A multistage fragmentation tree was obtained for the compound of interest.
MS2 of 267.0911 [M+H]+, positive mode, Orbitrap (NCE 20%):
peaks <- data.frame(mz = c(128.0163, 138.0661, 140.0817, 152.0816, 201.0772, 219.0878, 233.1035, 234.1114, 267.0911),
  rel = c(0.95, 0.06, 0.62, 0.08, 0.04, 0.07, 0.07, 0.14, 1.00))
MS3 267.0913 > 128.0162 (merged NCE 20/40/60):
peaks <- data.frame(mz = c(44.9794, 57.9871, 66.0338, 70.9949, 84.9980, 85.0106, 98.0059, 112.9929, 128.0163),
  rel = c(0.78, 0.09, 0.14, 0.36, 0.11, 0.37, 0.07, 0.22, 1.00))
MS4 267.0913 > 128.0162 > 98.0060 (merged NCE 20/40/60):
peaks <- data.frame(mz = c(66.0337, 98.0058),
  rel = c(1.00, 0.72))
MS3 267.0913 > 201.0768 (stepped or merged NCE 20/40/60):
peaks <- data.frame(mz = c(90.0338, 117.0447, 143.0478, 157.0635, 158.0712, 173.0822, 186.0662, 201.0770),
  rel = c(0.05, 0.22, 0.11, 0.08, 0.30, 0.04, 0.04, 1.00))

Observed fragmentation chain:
C11H15N4O2S+ -(C6H9N3O)-> C5H6NOS+ -(CH2O)-> C4H4NS+
formula: C11H14N4O2S
smiles: COc1cc(CN(C)c2nccc(CO)n2)sn1
